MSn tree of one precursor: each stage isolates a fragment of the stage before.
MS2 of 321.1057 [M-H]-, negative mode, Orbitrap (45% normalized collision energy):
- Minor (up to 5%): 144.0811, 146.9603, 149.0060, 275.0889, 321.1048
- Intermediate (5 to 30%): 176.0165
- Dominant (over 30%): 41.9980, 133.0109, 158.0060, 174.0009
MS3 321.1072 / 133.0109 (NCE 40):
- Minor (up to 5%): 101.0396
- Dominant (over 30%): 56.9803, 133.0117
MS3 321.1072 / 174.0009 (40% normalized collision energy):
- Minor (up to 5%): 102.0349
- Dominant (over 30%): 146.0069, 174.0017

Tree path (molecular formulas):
C19H17N2OS-, minus C11H12N2O gives C8H5S-
C19H17N2OS-, minus C10H13N gives C9H4NOS-
1. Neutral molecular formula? C19H18N2OS
2. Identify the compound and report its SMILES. Cc1cc(C)c(C=NNC(=O)c2csc3ccccc23)c(C)c1
